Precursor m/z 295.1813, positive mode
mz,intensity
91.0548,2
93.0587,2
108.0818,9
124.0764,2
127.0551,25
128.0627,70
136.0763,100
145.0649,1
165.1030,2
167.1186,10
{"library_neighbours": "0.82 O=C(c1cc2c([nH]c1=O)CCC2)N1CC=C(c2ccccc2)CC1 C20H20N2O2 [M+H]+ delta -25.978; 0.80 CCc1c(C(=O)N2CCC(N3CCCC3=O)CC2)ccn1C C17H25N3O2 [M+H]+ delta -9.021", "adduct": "[M+H]+", "candidate_formulas": "C11H24ClFN6 (+1.8 ppm), C19H22N2O (+2.8 ppm), C9H20F2N8O (+4.1 ppm), C14H22F4N2 (+7.2 ppm), C16H26N2OS (-8.7 ppm); 14 CHNOPSFCl formulas within 10 ppm", "formula": "C19H22N2O", "fragments": "167.1186 C9H15N2O+, 136.0763 C8H10NO+, 128.0627 C10H8+, 127.0551 C10H7+, 108.0818 C7H10N+", "smiles": "C#CCC(NCc1ncc(C)c(OC)c1C)c1ccccc1", "name": "[(4-methoxy-3,5-dimethylpyridin-2-yl)methyl](1-phenylbut-3-yn-1-yl)amine", "instrument": "Bruker timsTOF Pro 2", "collision_energy": "40 eV", "ccs": "171.1"}
